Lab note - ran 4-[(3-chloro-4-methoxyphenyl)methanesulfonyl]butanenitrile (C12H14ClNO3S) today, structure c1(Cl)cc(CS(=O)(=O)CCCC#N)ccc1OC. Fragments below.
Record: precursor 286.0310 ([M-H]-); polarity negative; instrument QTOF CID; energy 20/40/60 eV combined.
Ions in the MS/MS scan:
high [over 30%]: [154.9911 / 155.0281 [C8H8ClO-] / 169.0419]
mid [5 to 30%]: [63.9632 [O2S-] / 140.0011 [C7H5ClO-] / 140.0081 / 218.9869 / 233.0009]
